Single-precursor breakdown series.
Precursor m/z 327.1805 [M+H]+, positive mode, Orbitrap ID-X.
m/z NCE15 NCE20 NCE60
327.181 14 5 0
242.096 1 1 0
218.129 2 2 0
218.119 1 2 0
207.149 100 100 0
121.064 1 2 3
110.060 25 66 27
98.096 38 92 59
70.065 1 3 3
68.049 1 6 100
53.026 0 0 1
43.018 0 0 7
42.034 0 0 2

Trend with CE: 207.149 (C12H19N2O+) dominant early, 68.049 (C4H6N+) dominant late.
Formula	C18H22N4O2
Smiles	Cc1noc(C)c1CN1CCC(COc2cc(C#N)ccn2)CC1
